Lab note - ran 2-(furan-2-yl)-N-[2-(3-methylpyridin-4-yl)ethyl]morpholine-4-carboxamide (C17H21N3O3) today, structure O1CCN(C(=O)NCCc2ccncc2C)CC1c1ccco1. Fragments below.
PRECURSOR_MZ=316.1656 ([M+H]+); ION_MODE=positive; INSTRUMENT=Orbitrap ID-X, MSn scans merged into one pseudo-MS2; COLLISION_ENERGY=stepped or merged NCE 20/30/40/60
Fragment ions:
51.0229 6
53.0386 3
65.0385 6
77.0386 5
79.0416 2
80.0495 2
91.0542 5
92.0495 3
95.0491 14
104.0494 3
110.0601 4
118.0651 6
120.0808 100
154.0864 4
197.0920 2
316.1660 10
